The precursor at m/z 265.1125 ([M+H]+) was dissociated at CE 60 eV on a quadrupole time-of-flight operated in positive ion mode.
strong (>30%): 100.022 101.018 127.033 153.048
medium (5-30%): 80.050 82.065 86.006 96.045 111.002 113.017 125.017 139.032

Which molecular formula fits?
C12H16N4OS
What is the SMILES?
Cc1cnc(CN2CCN(c3nccs3)CC2)o1
